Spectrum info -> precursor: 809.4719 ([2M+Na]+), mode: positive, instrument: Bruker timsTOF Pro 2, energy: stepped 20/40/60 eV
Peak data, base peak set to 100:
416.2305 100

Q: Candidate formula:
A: C24H31N3O2
Q: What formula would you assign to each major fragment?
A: 416.2305 C24H31N3NaO2+
Q: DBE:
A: 11
